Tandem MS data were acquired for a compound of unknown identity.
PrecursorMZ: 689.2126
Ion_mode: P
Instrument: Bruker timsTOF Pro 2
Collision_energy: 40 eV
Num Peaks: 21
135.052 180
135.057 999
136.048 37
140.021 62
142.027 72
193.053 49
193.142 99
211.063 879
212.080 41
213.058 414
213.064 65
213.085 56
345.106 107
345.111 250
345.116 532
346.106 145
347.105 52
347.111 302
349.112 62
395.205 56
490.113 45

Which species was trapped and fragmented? [2M+H]+
Mass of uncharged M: 344.1040
Give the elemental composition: C17H17ClN4O2
Identify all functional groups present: lactam; urea; benzene ring; pyridine; aryl chloride
Give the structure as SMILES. O=C(NCc1ccncc1)NC1CCN(c2ccc(Cl)cc2)C1=O
